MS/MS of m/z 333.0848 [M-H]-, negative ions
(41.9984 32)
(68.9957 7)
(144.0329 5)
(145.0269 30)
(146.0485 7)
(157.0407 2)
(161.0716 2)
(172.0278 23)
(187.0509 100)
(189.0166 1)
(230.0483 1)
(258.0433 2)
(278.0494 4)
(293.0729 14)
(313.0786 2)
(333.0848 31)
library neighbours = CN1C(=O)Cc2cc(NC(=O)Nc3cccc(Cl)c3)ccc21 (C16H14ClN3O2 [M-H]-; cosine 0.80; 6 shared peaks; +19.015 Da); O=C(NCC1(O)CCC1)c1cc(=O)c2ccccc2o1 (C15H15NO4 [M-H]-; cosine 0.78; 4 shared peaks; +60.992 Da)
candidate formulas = C13H20FN2O3PS (+1.3 ppm), C10H21F2N2O4PS (-2.1 ppm), C14H14N4O6 (+2.2 ppm), C17H13F3N2O2 (-2.5 ppm), C9H16Cl2N10 (-4.7 ppm); 47 CHNOPSFCl formulas within 5 ppm
formula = C17H13F3N2O2
fragments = 293.0729 C17H10FN2O2-, 187.0509 C10H7N2O2-, 172.0278 C9H4N2O2-, 145.0269 C7H4F3-, 41.9984 CNO-
diagnostic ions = 41.9984 = cyanate
smiles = CN1C(=O)Cc2cc(NC(=O)c3ccccc3C(F)(F)F)ccc21
instrument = Orbitrap ID-X, MSn scans merged into one pseudo-MS2
collision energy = merged NCE 20/30/40/60
